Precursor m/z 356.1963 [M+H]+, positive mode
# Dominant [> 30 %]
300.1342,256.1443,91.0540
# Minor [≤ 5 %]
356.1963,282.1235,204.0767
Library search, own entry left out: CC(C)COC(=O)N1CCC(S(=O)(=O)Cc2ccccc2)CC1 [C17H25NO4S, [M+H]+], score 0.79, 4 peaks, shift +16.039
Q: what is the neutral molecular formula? C20H25N3O3
Which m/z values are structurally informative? 91.0540 = benzyl/tropylium
In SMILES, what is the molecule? CC(C)(C)n1nc(C2CCC(=O)C2)cc1NC(=O)OCc1ccccc1
Which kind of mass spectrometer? Orbitrap ID-X
Collision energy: NCE 20%
